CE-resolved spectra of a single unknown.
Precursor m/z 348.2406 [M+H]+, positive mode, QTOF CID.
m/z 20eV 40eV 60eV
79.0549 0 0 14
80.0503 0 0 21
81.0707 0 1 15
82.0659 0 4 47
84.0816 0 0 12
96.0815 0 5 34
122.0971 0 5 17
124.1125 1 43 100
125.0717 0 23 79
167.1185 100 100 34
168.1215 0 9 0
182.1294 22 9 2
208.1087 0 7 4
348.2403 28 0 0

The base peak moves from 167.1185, C9H15N2O+, at the lowest energy to 124.1125, C8H14N+, at the highest.
- Interpreted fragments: 182.1294 C9H16N3O+, 167.1185 C9H15N2O+, 125.0717 C6H9N2O+, 124.1125 C8H14N+, 122.0971 C8H12N+, 96.0815 C6H10N+, 84.0816 C5H10N+, 82.0659 C5H8N+
- Which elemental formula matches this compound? C18H29N5O2
- Identify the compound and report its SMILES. C(c1nc(C)no1)C1CCCN(C(=O)NC2CCN(CC=C)CC2)C1
- Identify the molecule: 3-[(3-methyl-1,2,4-oxadiazol-5-yl)methyl]-N-[1-(prop-2-en-1-yl)piperidin-4-yl]piperidine-1-carboxamide
